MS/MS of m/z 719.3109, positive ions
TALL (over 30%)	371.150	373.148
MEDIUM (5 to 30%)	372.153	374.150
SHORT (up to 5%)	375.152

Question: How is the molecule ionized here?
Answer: [2M+Na]+
Question: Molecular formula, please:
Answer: C19H25ClN2O2
Question: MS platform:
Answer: Bruker timsTOF Pro 2
Question: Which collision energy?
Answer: 40 eV
Question: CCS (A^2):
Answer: 258.7
